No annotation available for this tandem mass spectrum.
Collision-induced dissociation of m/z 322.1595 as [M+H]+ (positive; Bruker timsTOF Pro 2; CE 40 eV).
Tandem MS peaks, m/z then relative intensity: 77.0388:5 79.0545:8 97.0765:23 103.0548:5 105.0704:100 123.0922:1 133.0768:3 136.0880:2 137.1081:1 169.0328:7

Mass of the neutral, [M+H]+ basis: 322.1595 - 1.0073 = 321.1522 Da
33 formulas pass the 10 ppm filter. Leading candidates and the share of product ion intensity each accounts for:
C14H17F2N7 +2.7 ppm, 100%
C16H23N3O2S +3.5 ppm, 100%
C13H19N7O3 -8.5 ppm, 100%
Both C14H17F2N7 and C16H23N3O2S rationalize the MS/MS pattern to the same extent, and the correct formula is C16H23N3O2S (+3.5 ppm, RDBE 7).
So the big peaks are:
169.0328 C8H9O2S+, loss of C8H15N3
105.0704 C8H9+, loss of C8H15N3O2S
103.0548 C8H7+, loss of C8H17N3O2S
97.0765 C5H9N2+, loss of C11H15NO2S
77.0388 C6H5+, loss of C10H19N3O2S; phenyl
Putative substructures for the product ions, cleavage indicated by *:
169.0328 *S(=O)(=O)c1ccc(C)c(C)c1
105.0704 *c1ccc(C)c(C)c1
103.0548 *c1ccc(C)c(C)c1
97.0765 *n1nc(C)cc1C
Conclusion: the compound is Cc1cc(C)n(C(C)CNS(=O)(=O)c2ccc(C)c(C)c2)n1, formula C16H23N3O2S.
The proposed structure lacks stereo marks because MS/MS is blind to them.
